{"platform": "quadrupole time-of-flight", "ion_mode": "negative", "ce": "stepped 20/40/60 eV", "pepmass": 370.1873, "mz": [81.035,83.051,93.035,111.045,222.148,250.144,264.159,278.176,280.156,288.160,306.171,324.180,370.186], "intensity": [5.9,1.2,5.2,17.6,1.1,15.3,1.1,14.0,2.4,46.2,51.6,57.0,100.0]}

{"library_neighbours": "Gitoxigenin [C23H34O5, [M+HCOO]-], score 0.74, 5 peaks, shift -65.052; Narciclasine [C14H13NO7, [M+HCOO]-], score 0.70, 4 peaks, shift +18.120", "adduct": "[M+HCOO]-", "formula": "C17H27NO5", "groups": "amide; alcohol", "smiles": "O=C(NC1CCOC2(CCCCC2)C1)C1=CC(O)C(O)C(O)C1"}
